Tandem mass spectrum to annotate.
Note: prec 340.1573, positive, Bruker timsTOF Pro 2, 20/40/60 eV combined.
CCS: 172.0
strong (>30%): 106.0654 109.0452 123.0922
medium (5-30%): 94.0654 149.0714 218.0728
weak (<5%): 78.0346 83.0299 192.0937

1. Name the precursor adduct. [M+H]+
2. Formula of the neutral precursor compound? C18H18FN5O
3. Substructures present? urea; benzene ring; pyridine; pyrazole; aryl fluoride
4. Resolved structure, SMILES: O=C(NCCc1ccccn1)Nc1ccnn1Cc1ccc(F)cc1
